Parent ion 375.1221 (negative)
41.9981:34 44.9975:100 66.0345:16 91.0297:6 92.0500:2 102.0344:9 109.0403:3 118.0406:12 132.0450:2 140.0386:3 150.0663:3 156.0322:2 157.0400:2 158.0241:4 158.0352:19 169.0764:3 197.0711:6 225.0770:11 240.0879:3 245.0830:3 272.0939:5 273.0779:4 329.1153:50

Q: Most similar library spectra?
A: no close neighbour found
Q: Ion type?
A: [M+HCOO]-
Q: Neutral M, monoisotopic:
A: 330.1241
Q: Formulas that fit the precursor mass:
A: C15H15FN6O2 (-0.5 ppm), C20H17F3O (+2.3 ppm), C10H15F5N6O (+3.5 ppm), C12H21F3N2O3S (+4.2 ppm), C18H22N2S2 (+4.4 ppm); 34 CHNOPSFCl formulas within 5 ppm
Q: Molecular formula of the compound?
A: C15H15FN6O2
Q: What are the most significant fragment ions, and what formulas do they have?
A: 329.1153 C15H14FN6O2-; 66.0345 C4H4N-; 41.9981 CNO-
Q: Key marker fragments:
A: 41.9981 = cyanate
Q: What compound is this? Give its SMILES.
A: Cc1noc(C2CC(F)CN2C(=O)Cn2nnc3ccccc32)n1
Q: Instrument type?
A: Orbitrap ID-X, MSn scans merged into one pseudo-MS2
Q: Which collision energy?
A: NCE 15/20/40/60 merged
